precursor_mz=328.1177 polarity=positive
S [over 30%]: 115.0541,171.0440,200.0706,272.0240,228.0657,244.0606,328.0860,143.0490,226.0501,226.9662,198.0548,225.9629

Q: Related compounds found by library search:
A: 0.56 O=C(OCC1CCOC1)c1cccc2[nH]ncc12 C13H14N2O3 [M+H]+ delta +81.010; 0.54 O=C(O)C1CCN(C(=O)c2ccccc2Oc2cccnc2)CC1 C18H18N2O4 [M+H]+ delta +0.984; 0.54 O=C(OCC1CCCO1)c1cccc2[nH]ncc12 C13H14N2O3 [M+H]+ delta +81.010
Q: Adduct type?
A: [M+H-H2O]+
Q: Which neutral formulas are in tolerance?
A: C18H19NO6 (-0.7 ppm), C9H21F2N7OS2 (-2.1 ppm), C11H25ClN3O5P (-3.0 ppm); 34 CHNOPSFCl formulas within 5 ppm
Q: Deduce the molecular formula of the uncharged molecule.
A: C18H19NO6
Q: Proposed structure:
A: CC1=C(C(=O)OCC2CCCO2)C2(O)C(=O)c3ccccc3C2(O)N1
Q: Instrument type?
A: Orbitrap ID-X, MSn scans merged into one pseudo-MS2
Q: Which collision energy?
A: merged NCE 20/30/40/60
